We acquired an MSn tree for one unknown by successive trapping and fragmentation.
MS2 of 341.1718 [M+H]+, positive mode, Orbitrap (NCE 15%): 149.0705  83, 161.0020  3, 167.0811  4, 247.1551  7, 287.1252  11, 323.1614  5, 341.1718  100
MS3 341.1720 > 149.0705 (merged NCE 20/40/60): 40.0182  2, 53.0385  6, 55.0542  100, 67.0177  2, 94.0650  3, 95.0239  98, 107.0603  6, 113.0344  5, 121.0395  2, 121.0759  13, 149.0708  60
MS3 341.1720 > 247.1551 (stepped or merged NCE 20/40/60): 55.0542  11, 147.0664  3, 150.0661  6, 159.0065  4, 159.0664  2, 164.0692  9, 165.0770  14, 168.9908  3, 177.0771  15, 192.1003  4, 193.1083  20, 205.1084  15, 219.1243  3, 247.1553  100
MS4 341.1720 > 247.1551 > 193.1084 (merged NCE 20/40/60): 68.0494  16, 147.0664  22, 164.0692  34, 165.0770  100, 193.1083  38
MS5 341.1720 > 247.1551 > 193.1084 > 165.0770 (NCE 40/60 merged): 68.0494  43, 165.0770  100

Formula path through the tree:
C17H21N6O2+ -(C9H12N4O)-> C8H9N2O+
Top-ranked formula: C17H20N6O2. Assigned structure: CCn1c(C)cc2[nH]nc(NC(=O)c3ccnn3C3CCC3)c2c1=O.
